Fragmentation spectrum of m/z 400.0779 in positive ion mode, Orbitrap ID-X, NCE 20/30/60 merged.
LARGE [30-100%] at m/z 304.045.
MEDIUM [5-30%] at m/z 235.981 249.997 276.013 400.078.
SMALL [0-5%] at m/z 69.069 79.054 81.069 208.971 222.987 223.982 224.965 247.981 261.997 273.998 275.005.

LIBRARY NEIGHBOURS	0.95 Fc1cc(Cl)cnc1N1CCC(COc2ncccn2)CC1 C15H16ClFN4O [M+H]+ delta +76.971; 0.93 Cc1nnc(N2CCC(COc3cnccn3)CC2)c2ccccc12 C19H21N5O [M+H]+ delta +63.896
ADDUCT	[M+H]+
FORMULA	C18H18BrN5O
FRAGMENTS	304.045 C14H15BrN3+, 276.013 C12H11BrN3+, 273.998 C12H9BrN3+, 261.997 C11H9BrN3+, 249.997 C10H9BrN3+, 235.981 C9H7BrN3+, 223.982 C8H7BrN3+
SMILES	Brc1ccc2nc(N3CCC(COc4cnccn4)CC3)ncc2c1
NAME	6-bromo-2-{4-[(pyrazin-2-yloxy)methyl]piperidin-1-yl}quinazoline
